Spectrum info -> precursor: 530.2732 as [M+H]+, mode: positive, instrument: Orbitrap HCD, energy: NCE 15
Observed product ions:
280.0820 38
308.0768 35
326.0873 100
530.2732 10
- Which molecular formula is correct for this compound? C29H39NO8
- Top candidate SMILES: COc1cc2c(c(O)c1OCC=C(C)CCC=C(C)CCC=C(C)C)CN(C(CCC(=O)O)C(=O)O)C2=O
